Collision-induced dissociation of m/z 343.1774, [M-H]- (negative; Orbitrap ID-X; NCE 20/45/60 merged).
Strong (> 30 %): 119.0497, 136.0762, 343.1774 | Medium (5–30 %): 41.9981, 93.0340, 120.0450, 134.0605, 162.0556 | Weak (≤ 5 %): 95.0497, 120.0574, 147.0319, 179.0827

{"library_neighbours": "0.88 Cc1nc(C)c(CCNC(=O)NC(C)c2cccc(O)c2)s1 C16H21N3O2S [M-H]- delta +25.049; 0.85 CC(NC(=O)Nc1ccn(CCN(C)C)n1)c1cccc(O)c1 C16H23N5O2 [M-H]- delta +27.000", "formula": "C18H24N4O3", "precursor_ion": "C18H23N4O3-", "fragments": "162.0556 C9H8NO2-, 136.0762 C8H10NO-, 119.0497 C8H7O-, 93.0340 C6H5O-, 41.9981 CNO-", "diagnostic_ions": "41.9981 = cyanate", "rdbe": "9", "smiles": "C1(c2cnn(C)c2C)OCCC1NC(=O)NC(C)c1cccc(O)c1"}
